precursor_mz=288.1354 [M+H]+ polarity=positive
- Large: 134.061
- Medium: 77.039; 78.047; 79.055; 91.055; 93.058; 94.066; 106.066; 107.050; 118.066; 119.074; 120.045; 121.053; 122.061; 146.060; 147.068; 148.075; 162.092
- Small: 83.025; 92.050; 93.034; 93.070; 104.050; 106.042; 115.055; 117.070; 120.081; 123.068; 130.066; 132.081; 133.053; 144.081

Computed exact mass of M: 287.1270. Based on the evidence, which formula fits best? C15H17N3O3. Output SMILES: Cc1ccc2c(c1)N(C(=O)Cc1nnc(C)o1)CC(C)O2. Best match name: 1-(2,6-dimethyl-3,4-dihydro-2H-1,4-benzoxazin-4-yl)-2-(5-methyl-1,3,4-oxadiazol-2-yl)ethan-1-one. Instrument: Bruker timsTOF Pro 2. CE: 60 eV.
